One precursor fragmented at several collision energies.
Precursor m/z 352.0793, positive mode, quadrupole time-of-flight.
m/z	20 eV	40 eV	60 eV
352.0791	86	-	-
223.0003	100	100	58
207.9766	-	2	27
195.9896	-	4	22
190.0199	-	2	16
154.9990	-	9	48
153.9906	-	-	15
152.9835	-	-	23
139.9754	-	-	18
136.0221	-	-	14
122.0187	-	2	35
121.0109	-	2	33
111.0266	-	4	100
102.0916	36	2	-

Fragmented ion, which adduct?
[M+H]+
Which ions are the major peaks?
223.0003 C9H7N2OS2+, 207.9766 C8H4N2OS2+, 102.0916 C5H12NO+
What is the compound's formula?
C15H17N3O3S2
Deduced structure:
c1cc(-c2csc(NC(=O)C(=O)NCC3CCCO3)n2)sc1C
Best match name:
N-[4-(5-methylthiophen-2-yl)-1,3-thiazol-2-yl]-N'-[(oxolan-2-yl)methyl]ethanediamide
